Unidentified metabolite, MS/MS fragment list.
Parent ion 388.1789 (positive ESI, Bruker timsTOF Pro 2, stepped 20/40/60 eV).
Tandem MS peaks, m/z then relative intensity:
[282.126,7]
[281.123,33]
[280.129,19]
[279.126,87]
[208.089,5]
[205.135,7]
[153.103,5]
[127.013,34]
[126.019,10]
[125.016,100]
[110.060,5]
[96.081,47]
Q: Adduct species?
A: [M+H]+
Q: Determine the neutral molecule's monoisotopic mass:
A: 387.1714
Q: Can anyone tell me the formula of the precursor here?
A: C21H27ClN3O2+
Q: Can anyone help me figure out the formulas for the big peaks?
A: 279.126 C15H20ClN2O+; 125.016 C7H6Cl+; 96.081 C6H10N+
Q: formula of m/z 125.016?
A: C7H6Cl+
Q: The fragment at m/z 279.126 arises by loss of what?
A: C6H7NO
Q: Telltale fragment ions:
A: 125.016 = chlorobenzyl
Q: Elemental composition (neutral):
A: C21H26ClN3O2
Q: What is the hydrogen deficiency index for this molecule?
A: 10
Q: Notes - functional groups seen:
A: amide, tertiary amine, benzene ring, pyridine, piperidine, aryl chloride
Q: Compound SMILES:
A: Cc1cnccc1OC1CCN(CC(=O)N(C)Cc2ccc(Cl)cc2)CC1
Q: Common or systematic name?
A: N-[(4-chlorophenyl)methyl]-N-methyl-2-{4-[(3-methylpyridin-4-yl)oxy]piperidin-1-yl}acetamide
